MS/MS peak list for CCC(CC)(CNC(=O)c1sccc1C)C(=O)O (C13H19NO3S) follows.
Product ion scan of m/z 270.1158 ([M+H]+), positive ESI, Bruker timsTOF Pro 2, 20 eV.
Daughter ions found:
strong (>30%): 125.006 224.111
medium (5-30%): 252.105
weak (<5%): 127.002 154.032
Collision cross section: 158.8
